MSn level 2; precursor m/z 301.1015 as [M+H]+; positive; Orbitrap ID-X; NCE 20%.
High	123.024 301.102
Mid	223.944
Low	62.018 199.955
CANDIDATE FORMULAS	C13H17FN2O3S (-0.6 ppm), C8H18ClFN6OS (+2.3 ppm), C15H21ClO2S (-2.8 ppm); 21 CHNOPSFCl formulas within 5 ppm
FORMULA	C13H17FN2O3S
FRAGMENTS	123.024 C7H4FO+
SMILES	CCS(=O)(=O)NC1CCN(C(=O)c2ccc(F)cc2)C1
NAME	N-[1-(4-FLUOROBENZOYL)PYRROLIDIN-3-YL]ETHANE-1-SULFONAMIDE
